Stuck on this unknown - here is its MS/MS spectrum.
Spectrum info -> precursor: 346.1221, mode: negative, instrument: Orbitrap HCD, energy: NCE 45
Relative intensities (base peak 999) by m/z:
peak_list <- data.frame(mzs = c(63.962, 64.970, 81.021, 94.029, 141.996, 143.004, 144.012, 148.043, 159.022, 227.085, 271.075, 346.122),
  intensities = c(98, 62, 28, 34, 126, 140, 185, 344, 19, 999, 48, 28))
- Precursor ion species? [M-H]-
- Which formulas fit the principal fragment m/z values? 227.085 C10H15N2O2S-, 148.043 C5H10NO2S-, 144.012 C5H6NO2S-
- The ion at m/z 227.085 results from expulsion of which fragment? C7H5NO
- Neutral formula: C17H21N3O3S
- Calc. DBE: 9
- Anyone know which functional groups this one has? amide; sulfonamide; benzene ring; piperidine
- Name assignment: 1-METHYL-N-PHENYL-4-(PIPERIDINE-1-SULFONYL)-1H-PYRROLE-2-CARBOXAMIDE
- Structure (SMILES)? Cn1cc(S(=O)(=O)N2CCCCC2)cc1C(=O)Nc1ccccc1
